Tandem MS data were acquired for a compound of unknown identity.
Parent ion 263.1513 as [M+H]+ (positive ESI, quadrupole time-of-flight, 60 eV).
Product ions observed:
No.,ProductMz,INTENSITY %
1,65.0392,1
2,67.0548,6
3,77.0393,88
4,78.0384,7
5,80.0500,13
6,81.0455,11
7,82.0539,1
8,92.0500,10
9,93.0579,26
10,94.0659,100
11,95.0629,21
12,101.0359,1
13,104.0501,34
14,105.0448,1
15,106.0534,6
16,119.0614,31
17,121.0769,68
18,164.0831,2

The [M+H]+ assignment implies a neutral mass of 263.1513 - 1.0073 = 262.1440 Da.
10 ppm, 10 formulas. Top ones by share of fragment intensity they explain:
C11H23N2O3P -2.3 ppm, 41%
C13H18N4O2 +4.0 ppm, 93%
C8H16F2N8 -9.8 ppm, 77%
m/z 164.0831: C8H10N3O+ (C13H18N4O2); unassigned (C8H16F2N8).
Fragments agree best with C13H18N4O2, which has 7 rings plus double bonds and a +4.0 ppm error.
Key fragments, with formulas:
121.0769 C7H9N2+, loss of C6H10N2O2
119.0614 C7H7N2+, loss of C6H12N2O2
104.0501 C7H6N+, loss of C6H13N3O2
94.0659 C6H8N+, loss of C7H11N3O2
93.0579 C6H7N+, loss of C7H12N3O2
Conclusion: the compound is CCCN1CC(=O)N(C2CCc3[nH]cnc3C2)C1=O, formula C13H18N4O2.
Stereo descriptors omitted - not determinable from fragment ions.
